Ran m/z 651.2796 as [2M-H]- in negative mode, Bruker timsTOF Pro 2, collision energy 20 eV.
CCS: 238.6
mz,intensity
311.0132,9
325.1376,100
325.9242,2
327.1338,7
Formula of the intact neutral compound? C16H20F2N2O3
Ion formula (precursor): C32H39F4N4O6-
